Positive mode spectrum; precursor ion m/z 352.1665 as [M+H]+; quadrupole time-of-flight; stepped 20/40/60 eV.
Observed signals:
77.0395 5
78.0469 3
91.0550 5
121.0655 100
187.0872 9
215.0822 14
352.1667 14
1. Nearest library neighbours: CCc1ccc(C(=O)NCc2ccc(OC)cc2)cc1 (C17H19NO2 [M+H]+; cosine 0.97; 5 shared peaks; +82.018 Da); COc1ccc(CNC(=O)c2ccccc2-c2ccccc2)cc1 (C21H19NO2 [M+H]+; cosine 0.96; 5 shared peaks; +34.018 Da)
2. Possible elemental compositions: C20H21N3O3 (+2.7 ppm), C10H19F6N7 (-4.0 ppm), C17H25N3O3S (-6.9 ppm), C10H22ClF4N7 (+8.8 ppm), C10H25N9OS2 (-8.9 ppm); 51 CHNOPSFCl formulas within 10 ppm
3. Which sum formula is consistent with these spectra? C20H21N3O3
4. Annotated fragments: 215.0822 C12H11N2O2+, 187.0872 C11H11N2O+, 121.0655 C8H9O+
5. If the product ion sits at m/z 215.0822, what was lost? C8H11NO
6. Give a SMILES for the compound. COc1ccc(CNC(=O)CCCc2nc3ccccc3c(=O)[nH]2)cc1
